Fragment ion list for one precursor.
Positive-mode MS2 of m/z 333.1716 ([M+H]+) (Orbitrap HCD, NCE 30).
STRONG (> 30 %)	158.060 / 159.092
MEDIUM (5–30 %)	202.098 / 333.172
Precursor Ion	C20H21N4O+
Formula	C20H20N4O
Rdbe	13
Smiles	c1cccc2c(C(=O)NCCc3nc4ccccc4n3C)cn(C)c12
